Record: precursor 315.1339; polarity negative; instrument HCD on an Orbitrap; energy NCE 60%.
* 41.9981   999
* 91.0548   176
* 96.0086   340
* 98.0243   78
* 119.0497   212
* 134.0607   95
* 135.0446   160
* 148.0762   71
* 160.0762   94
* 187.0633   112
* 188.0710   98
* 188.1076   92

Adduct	[M-H]-
Formula	C17H20N2O4
Fragments	119.0497 C8H7O-, 96.0086 C4H2NO2-, 41.9981 CNO-
Groups	amide; imide; alcohol; benzene ring; pyrrolidine
Smiles	O=C1CC(Cc2ccc(C(=O)N3CCCC3CO)cc2)C(=O)N1
